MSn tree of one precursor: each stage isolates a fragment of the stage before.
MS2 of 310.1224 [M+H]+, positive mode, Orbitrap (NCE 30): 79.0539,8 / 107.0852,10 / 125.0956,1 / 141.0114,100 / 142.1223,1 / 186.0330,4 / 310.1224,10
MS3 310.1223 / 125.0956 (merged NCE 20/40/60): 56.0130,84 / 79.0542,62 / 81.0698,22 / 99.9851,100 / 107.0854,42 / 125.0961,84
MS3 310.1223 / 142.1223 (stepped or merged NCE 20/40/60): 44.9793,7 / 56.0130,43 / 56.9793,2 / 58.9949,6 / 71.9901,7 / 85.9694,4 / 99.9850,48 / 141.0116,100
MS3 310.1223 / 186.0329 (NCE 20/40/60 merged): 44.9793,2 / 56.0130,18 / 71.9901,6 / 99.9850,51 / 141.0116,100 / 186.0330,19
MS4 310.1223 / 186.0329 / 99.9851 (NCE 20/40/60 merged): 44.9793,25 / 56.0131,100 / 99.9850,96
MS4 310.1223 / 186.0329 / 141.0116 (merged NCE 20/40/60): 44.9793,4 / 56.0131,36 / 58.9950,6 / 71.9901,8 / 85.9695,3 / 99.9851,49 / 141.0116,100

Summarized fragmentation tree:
C14H20N3O3S+, minus C6H7N3O2S gives C8H13O+
C14H20N3O3S+, minus C6H4N2O2S gives C8H16NO+
C14H20N3O3S+, minus C8H12O gives C6H8N3O2S+, minus CH3NO gives C5H5N2OS+
{"formula": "C14H19N3O3S", "name": "rac-N-[(1R,5R,6S)-3-(hydroxymethyl)bicyclo[3.2.0]heptan-6-yl]-N'-(2-methyl-1,3-thiazol-5-yl)ethanediamide", "smiles": "Cc1ncc(NC(=O)C(=O)NC2CC3CC(CO)CC32)s1"}
